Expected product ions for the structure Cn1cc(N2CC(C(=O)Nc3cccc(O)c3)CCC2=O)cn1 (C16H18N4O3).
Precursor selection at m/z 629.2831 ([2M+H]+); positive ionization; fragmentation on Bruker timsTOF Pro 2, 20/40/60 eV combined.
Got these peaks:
110.072 14 C5H8N3+
178.099 3 C9H12N3O+
206.083 8
206.094 3 C10H12N3O2+
315.146 100 C16H19N4O3+
